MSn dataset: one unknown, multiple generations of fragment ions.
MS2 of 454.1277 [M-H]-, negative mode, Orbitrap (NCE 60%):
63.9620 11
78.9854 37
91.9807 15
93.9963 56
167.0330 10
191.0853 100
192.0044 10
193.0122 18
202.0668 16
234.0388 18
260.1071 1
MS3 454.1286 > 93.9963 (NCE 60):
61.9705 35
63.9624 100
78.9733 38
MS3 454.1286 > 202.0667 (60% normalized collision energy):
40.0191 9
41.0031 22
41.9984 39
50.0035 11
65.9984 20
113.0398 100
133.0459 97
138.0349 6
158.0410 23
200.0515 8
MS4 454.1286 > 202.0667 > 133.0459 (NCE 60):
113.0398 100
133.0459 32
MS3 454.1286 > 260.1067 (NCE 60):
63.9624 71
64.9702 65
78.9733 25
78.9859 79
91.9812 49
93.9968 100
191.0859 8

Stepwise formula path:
C20H25FN3O4S2- -(C19H21FN2O2S)-> CH4NO2S-
C20H25FN3O4S2- -(C10H7FOS)-> C10H18N3O3S-
Question: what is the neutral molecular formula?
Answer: C20H26FN3O4S2
Question: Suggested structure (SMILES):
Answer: CS(=O)(=O)NCC1CCCCN1C(=O)C1CSC2(c3ccc(F)cc3)CCC(=O)N12
